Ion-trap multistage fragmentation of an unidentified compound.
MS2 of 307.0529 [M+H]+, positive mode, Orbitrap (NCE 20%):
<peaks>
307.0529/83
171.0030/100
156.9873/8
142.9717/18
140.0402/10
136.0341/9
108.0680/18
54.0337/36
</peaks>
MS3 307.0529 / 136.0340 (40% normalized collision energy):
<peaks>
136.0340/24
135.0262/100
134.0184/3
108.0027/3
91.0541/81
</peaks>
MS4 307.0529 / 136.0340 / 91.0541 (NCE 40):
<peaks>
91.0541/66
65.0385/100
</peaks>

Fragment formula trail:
C12H12ClN6S+, minus C4H4ClN6 gives C8H8S+, minus CHS gives C7H7+
Neutral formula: C12H11ClN6S
Which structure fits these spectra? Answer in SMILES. c1cc(NCCSc2ccc(Cl)cc2)nn2nnnc12
